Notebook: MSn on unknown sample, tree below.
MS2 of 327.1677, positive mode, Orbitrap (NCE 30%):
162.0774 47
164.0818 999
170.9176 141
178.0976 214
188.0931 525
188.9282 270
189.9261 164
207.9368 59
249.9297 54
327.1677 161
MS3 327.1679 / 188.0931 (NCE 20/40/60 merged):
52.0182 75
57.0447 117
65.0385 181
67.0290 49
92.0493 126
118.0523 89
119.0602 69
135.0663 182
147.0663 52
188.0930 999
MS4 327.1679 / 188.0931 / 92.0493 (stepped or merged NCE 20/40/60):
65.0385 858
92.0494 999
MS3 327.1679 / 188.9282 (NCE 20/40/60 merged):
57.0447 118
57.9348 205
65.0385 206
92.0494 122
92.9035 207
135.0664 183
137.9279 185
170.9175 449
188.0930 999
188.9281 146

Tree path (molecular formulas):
C15H19N8O+, minus C6H9N3O gives C9H10N5+
Determine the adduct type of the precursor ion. [M+H]+. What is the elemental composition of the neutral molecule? C15H18N8O. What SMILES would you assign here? Cc1nnc2ccc(N3CC(N(C)c4nccn(C)c4=O)C3)nn12.
